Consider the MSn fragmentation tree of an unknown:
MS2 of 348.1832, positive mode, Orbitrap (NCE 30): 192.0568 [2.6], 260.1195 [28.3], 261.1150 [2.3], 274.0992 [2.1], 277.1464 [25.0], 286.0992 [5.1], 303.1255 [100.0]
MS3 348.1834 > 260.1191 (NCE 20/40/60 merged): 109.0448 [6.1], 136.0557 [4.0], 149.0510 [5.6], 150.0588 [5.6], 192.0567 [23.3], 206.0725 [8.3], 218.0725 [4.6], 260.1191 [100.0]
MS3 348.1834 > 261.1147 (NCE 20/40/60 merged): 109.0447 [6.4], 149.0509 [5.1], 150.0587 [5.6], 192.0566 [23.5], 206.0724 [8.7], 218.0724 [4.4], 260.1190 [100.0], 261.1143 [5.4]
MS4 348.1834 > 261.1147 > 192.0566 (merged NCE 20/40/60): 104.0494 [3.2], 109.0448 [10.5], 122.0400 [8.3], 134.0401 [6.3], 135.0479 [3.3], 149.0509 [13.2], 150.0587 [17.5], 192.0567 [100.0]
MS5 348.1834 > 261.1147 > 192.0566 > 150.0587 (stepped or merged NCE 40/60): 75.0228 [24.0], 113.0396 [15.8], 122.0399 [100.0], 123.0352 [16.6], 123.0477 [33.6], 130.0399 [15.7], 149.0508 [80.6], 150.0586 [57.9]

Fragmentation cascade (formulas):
C17H23FN5O2+ -(C3H8N2O)-> C14H15FN3O+
C17H23FN5O2+ -(C4H9NO)-> C13H14FN4O+ -(C4H7N)-> C9H7FN3O+ -(CNO)-> C8H7FN2+
adduct: [M+H]+
formula: C17H22FN5O2
smiles: CCNC(=O)N1CCC(Cc2n[nH]c(=O)n2-c2ccccc2F)CC1
